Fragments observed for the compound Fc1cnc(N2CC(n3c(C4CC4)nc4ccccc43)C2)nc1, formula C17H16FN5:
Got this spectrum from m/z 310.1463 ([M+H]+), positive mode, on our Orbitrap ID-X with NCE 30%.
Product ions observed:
#1 115.030|0.03
#2 124.030|0.23 "C5H3FN3+"
#3 152.062|1.00 "C7H7FN3+"
#4 185.107|0.11 "C12H13N2+"
#5 310.146|0.28 "C17H17FN5+"
